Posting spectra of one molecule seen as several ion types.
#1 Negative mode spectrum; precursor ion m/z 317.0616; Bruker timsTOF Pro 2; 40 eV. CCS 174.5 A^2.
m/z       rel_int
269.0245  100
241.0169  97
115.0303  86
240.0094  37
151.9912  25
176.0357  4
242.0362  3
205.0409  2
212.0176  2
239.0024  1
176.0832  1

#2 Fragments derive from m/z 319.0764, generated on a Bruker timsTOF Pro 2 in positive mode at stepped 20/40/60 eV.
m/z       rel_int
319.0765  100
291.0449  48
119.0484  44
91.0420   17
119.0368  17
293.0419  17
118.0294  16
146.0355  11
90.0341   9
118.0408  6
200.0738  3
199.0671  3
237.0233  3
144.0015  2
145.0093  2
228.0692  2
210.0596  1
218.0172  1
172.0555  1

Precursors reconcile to 318.0689 from 317.0616 as [M-H]-; 318.0691 from 319.0764 as [M+H]+.
formula: C15H12ClFN4O
fragments: from the [M-H]- precursor, 269.0245 C13H6ClN4O-, 151.9912 C7H3ClNO-, 115.0303 C7H3N2-
smiles: CCn1nnc2cc(C(=O)Nc3cccc(Cl)c3F)ccc21
